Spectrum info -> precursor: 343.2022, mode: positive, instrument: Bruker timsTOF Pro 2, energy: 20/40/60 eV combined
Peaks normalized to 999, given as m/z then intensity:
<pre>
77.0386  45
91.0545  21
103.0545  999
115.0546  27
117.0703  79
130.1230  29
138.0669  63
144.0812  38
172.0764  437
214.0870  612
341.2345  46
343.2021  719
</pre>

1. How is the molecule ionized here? [M+H]+
2. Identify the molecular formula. C20H26N2O3
3. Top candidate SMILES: CCN(CC1CCOC1)C(=O)CCc1nc(C)c(-c2ccccc2)o1
